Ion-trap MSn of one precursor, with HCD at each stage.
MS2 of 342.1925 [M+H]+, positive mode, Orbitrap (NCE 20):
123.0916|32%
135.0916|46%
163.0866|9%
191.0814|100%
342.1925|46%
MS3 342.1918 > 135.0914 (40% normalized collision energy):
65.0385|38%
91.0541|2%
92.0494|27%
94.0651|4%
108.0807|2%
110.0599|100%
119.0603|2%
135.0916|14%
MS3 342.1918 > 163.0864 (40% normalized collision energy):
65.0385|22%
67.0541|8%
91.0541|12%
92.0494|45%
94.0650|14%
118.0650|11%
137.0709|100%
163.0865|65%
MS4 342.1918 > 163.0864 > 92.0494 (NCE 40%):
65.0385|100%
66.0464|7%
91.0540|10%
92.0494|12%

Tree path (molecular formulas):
C18H24N5O2+ -(C10H13N3O2)-> C8H11N2+
C18H24N5O2+ -(C9H13N3O)-> C9H11N2O+ -(C3H5NO)-> C6H6N+
Composition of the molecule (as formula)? C18H23N5O2. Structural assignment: CC(C(=O)NCc1cccnc1N(C)C)n1nc2c(cc1=O)CCC2.
